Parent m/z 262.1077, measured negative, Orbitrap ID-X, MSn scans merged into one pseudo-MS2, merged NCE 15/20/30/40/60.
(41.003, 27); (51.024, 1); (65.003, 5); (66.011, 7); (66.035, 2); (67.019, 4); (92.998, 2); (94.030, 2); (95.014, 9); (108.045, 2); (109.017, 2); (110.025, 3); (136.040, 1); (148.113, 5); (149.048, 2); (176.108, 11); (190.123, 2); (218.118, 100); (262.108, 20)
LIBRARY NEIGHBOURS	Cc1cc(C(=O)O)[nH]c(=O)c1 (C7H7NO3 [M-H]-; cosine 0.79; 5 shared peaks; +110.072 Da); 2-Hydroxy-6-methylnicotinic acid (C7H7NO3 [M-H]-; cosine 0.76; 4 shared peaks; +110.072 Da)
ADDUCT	[M-H]-
NEUTRAL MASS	263.1158
CANDIDATE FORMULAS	C9H18ClN5O2 (+0.3 ppm), C8H18N5O3P (+1.0 ppm), C9H17F4NO3 (+2.0 ppm), C7H14FN7O3 (+2.9 ppm), C14H17NO4 (-3.0 ppm); 8 CHNOPSFCl formulas within 5 ppm
FORMULA	C14H17NO4
FRAGMENTS	218.118 C13H16NO2-, 176.108 C11H14NO-, 148.113 C10H14N-, 95.014 C5H3O2-, 67.019 C4H3O-, 66.011 C4H2O-, 65.003 C4HO-, 41.003 C2HO-
NEUTRAL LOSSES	CO2 (carbon dioxide) to 218.118
SMILES	O=C(O)c1ccc(C(=O)N2CC3CCCCC3C2)o1
